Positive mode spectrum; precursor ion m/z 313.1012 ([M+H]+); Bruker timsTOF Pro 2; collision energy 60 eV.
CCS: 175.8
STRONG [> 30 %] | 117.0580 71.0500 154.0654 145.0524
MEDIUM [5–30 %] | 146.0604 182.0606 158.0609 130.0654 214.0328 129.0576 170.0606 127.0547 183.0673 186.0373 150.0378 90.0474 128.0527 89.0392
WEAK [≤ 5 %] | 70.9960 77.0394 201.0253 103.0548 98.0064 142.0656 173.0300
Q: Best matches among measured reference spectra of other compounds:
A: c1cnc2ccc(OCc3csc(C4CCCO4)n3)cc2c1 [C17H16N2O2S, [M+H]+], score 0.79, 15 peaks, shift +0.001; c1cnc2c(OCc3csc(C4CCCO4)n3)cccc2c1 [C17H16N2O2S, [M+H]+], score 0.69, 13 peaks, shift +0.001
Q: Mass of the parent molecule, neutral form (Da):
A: 312.0932
Q: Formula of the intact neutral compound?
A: C17H16N2O2S
Q: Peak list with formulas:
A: 158.0609 C10H8NO+; 150.0378 C8H8NS+; 146.0604 C9H8NO+; 145.0524 C9H7NO+; 130.0654 C9H8N+; 129.0576 C9H7N+; 117.0580 C8H7N+; 71.0500 C4H7O+
Q: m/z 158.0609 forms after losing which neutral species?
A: C7H9NOS
Q: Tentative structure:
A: c1cc(OCc2csc(C3CCCO3)n2)c2cccnc2c1
